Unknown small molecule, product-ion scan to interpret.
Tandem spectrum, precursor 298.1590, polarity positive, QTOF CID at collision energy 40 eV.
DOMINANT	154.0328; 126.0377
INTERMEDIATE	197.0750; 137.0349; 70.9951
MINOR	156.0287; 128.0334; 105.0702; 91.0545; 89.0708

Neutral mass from [M+H]+: 298.1590 - 1.0073 = 297.1517 Da.
A 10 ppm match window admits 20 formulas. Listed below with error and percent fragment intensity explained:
C14H23N3O2S +2.1 ppm, 95%
C13H25ClFNO3 +3.4 ppm, 4%
C12H25FNO4P +4.0 ppm, 4%
Fragment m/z 126.0377 (C6H8NS+) is derivable from C14H23N3O2S only; C13H25ClFNO3 lacks the atoms for it.
Chosen: C14H23N3O2S. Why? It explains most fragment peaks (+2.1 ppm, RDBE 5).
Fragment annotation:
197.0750 C9H13N2OS+, loss of C5H11NO
154.0328 C7H8NOS+, loss of C7H16N2O
126.0377 C6H8NS+, loss of C8H16N2O2
Fragment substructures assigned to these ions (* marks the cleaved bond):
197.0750 *C(C)NC(=O)Cc1csc(CC)n1
154.0328 *C(=O)Cc1csc(CC)n1
126.0377 *Cc1csc(CC)n1
The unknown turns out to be N-tert-butyl-2-[2-(2-ethyl-1,3-thiazol-4-yl)acetamido]propanamide; its formula is C14H23N3O2S and its SMILES is CCc1nc(CC(=O)NC(C)C(=O)NC(C)(C)C)cs1.
